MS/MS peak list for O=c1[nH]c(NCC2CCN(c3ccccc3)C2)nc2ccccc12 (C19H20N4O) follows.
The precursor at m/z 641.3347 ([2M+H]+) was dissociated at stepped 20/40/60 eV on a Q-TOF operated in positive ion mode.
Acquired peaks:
**s [>30%]** 321.1715 [C19H21N4O+]
**m [5-30%]** 158.0978 [C11H12N+]; 228.1123 [C13H14N3O+]
**w [<5%]** 106.0654 [C7H8N+]; 160.1123 [C11H14N+]
